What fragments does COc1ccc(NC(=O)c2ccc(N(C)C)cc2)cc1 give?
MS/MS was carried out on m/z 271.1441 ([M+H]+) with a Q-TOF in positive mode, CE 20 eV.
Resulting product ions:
148.0764	100
271.1444	51
134.0606	6
122.0969	4
